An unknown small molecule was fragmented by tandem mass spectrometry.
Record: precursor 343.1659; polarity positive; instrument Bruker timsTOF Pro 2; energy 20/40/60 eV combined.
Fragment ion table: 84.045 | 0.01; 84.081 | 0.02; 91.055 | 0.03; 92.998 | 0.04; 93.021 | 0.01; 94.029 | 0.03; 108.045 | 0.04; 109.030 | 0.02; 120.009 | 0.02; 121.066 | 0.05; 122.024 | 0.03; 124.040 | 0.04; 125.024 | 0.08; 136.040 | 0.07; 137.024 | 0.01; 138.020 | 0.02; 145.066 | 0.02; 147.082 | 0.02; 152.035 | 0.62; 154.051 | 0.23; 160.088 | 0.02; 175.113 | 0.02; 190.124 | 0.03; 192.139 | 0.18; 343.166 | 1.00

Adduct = [M+H]+
Formula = C19H22N2O4
Smiles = COc1cccc(C2CCN(C(=O)c3c[nH]c(=O)cc3OC)CC2)c1
